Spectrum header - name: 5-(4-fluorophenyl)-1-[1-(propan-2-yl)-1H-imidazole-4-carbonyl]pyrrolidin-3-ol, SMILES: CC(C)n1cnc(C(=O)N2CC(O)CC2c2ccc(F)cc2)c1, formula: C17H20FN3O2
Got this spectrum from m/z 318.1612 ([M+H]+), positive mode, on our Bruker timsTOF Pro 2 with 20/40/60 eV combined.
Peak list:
95.0244 77 = C4H3N2O+; 137.0718 100; 155.0824 5; 196.1088 37 = C9H14N3O2+
282.1402 3 = C17H17FN3+; 283.1248 2 = C17H16FN2O+; 300.1510 50 = C17H19FN3O+; 318.1617 6 = C17H21FN3O2+
